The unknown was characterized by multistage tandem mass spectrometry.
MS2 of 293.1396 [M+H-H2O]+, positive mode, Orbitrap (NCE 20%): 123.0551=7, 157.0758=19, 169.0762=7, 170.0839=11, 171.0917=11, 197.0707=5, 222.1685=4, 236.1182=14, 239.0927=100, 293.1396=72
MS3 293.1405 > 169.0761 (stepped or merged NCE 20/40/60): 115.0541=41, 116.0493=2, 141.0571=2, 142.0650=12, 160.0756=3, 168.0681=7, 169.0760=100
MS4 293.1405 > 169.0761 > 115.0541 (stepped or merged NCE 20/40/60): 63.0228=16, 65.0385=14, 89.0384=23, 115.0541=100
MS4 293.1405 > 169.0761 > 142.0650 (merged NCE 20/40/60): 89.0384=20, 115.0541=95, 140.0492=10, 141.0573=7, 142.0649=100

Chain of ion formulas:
C17H17N4O+ -(C6H8N2O)-> C11H9N2+ -(C2H2N2)-> C9H7+
C17H17N4O+ -(C6H8N2O)-> C11H9N2+ -(CHN)-> C10H8N+
What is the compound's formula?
C17H18N4O2
Q: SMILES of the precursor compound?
OC(c1ccccc1)c1cnn(Cc2nc(CC3CC3)no2)c1
